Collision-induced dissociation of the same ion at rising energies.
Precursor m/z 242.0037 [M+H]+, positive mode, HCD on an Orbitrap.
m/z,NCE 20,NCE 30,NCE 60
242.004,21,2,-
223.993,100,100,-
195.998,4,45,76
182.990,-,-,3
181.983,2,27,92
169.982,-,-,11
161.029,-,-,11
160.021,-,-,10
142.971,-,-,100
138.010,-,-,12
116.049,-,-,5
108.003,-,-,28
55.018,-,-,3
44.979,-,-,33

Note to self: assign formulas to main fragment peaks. 223.993 C10H7ClNOS+; 195.998 C9H7ClNS+; 181.983 C8H5ClNS+; 169.982 C7H5ClNS+; 161.029 C9H7NS+
What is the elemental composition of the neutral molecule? C10H8ClNO2S
Molecular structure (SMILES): O=C(O)CCc1nc2cc(Cl)ccc2s1
